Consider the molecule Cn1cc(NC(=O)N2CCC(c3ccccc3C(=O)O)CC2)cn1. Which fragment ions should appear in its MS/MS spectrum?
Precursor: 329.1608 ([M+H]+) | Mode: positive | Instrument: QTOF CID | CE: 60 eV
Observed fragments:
abundant (> 30 %) | 115.0548 [C9H7+],124.0510 [C5H6N3O+],128.0627 [C10H8+]
less abundant (5–30 %) | 91.0552 [C7H7+],117.0706 [C9H9+],127.0548 [C10H7+],143.0862 [C11H11+],152.0626 [C12H8+]
